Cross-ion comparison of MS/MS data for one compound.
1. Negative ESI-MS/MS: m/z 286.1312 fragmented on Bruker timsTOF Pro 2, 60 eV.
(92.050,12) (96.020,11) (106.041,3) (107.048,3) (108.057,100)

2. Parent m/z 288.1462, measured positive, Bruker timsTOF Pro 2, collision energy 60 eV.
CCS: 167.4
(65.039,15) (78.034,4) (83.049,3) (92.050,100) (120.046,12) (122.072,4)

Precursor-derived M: 287.1385 from 286.1312 as [M-H]-, 287.1389 from 288.1462 as [M+H]+.
Top-ranked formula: C14H17N5O2. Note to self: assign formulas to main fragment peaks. from the [M-H]- precursor, 108.057 C5H6N3-, 96.020 C3H2N3O-, 92.050 C6H6N-. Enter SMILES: Cc1ncccc1C(=O)NCC1CCOC1c1ncn[nH]1.
